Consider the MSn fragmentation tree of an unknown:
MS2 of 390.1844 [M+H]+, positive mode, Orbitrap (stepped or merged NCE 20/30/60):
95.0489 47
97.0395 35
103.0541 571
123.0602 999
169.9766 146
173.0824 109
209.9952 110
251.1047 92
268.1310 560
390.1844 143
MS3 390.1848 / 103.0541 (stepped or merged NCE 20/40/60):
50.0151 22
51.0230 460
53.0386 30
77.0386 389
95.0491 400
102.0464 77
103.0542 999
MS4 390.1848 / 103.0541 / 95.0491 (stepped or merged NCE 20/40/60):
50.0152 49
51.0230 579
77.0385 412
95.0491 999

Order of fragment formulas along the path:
C21H21FN7+, minus C13H14FN7 gives C8H7+
Question: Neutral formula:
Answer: C21H20FN7
Question: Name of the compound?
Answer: ilginatinib
Question: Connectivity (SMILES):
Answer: CC(Nc1cc(-c2cnn(C)c2)cc(Nc2cnccn2)n1)c1ccc(F)cc1
